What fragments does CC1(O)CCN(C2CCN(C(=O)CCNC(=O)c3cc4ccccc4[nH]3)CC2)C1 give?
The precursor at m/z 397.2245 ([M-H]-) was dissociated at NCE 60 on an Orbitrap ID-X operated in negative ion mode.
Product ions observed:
MAJOR (over 30%)	41.9983; 116.0507; 159.0565
MODERATE (5 to 30%)	141.0459; 145.0409; 157.0408; 169.0535; 170.0613; 177.0471; 230.0461
MINOR (up to 5%)	92.0506; 186.0563; 197.0725; 225.0676
